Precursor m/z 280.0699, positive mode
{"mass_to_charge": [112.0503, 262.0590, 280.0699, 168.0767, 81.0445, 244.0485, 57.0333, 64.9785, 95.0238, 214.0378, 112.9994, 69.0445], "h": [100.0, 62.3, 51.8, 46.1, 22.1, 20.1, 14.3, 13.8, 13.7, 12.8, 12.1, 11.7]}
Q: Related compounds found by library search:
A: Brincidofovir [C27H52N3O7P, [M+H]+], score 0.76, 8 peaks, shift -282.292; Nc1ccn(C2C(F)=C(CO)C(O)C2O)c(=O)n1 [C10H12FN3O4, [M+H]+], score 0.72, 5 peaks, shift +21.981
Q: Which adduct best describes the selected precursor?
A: [M+H]+
Q: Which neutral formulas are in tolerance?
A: C8H14N3O6P (+2.2 ppm), C7H16ClF2N3O2S (+2.3 ppm), C9H10N7O2P (-2.6 ppm), C6H16F2N3O3PS (+2.9 ppm); 18 CHNOPSFCl formulas within 5 ppm
Q: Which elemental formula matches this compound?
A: C8H14N3O6P
Q: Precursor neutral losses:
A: H2O (water) to 262.0590; H4O2 (two waters) to 244.0485
Q: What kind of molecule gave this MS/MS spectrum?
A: Organoheterocyclic compounds > Diazines > Pyrimidines and pyrimidine derivatives
Q: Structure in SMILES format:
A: Nc1ccn(CC(CO)OCP(=O)(O)O)c(=O)n1
Q: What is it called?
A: Cidofovir
Q: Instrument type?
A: Orbitrap ID-X
Q: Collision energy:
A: stepped or merged NCE 20/30/60
